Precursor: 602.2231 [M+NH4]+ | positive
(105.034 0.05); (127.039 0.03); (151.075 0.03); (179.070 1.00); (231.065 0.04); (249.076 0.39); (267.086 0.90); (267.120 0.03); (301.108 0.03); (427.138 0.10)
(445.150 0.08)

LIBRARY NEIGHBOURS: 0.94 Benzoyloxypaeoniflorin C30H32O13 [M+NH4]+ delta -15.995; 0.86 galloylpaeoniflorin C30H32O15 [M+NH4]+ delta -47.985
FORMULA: C30H32O12
FRAGMENTS: 445.150 C23H25O9+, 427.138 C23H23O8+, 267.086 C13H15O6+, 249.076 C13H13O5+, 231.065 C13H11O4+, 179.070 C10H11O3+, 151.075 C9H11O2+, 105.034 C7H5O+
DIAGNOSTIC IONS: 105.034 = benzoyl
NP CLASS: Terpenoids; Monoterpenoids; Pinane monoterpenoids
SMILES: CC12CC3(O)OC(O1)C1(COC(=O)c4ccccc4)C3CC21OC1OC(COC(=O)c2ccccc2)C(O)C(O)C1O
NAME: Benzoylpaeoniflorin
MAIN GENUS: Paeonia
INSTRUMENT: Orbitrap ID-X
COLLISION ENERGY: NCE 15%
